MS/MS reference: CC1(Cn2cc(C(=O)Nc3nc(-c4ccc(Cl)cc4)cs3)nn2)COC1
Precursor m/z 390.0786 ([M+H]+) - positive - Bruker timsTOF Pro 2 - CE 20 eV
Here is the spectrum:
BIG PEAKS (above 30% of base peak)	332.0627 362.0738 390.0802 [C17H17ClN5O2S+]
MID-SIZE PEAKS (5-30%)	114.0918 211.0094 [C9H8ClN2S+] 236.9896 [C10H6ClN2OS+] 290.0157 292.0315
